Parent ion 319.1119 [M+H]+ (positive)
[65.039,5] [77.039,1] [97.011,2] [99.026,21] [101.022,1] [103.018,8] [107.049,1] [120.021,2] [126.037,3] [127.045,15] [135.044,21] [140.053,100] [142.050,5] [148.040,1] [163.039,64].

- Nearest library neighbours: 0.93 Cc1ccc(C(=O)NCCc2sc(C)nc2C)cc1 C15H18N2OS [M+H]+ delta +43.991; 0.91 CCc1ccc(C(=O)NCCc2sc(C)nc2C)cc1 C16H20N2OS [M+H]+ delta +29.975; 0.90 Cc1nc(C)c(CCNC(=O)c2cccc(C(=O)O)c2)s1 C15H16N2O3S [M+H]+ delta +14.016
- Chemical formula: C16H18N2O3S
- Annotated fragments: 163.039 C9H7O3+, 140.053 C7H10NS+, 135.044 C8H7O2+
- Identify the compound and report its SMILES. COC(=O)c1ccc(C(=O)NCCc2sc(C)nc2C)cc1
- Instrument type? Bruker timsTOF Pro 2
- Which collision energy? 40 eV
- CCS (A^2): 178.4
